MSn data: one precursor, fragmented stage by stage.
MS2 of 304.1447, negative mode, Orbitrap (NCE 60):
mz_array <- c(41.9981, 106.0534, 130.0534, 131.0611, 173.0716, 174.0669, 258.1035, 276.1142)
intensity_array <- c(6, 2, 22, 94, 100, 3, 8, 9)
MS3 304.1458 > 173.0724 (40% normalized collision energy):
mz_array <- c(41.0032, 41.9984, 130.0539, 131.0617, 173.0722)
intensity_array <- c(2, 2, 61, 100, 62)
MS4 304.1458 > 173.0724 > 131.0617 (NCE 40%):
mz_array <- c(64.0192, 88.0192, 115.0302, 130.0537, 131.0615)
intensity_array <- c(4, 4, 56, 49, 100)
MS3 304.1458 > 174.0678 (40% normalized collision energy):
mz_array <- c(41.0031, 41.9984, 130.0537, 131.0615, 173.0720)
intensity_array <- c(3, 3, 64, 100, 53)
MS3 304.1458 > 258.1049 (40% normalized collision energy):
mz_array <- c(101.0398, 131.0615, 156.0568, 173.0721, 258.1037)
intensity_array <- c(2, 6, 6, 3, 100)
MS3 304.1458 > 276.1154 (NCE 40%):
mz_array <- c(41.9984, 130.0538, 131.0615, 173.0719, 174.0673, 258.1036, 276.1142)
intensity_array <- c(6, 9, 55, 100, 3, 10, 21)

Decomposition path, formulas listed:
C19H18N3O- -(C10H10)-> C9H8N3O-
C19H18N3O- -(C2H6O)-> C17H12N3-
C19H18N3O- -(C2H4)-> C17H14N3O-
adduct: [M-H]-
formula: C19H19N3O
smiles: Cc1nc2c(C(=O)NC3(c4ccccc4)CCC3)cccc2[nH]1
